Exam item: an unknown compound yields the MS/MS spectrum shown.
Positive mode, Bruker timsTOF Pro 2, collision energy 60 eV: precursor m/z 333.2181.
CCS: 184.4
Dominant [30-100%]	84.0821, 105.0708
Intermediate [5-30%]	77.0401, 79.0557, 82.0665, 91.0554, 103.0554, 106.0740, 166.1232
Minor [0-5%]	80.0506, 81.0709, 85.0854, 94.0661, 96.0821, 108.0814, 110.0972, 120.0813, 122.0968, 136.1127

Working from [M+H]+: M = 333.2181 - 1.0073 = 332.2108 Da.
Of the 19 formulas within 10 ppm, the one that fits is C19H28N2O3 (+2.5 ppm, RDBE 7).
Main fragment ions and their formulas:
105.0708 C8H9+, loss of C11H20N2O3
84.0821 C5H10N+, loss of C14H19NO3
82.0665 C5H8N+, loss of C14H21NO3
79.0557 C6H7+, loss of C13H22N2O3
77.0401 C6H5+, loss of C13H24N2O3; phenyl
With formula C19H28N2O3, the structure that explains the spectrum is Cc1cccc(CNC(=O)CN2CCCC2C2COCCC2O)c1.
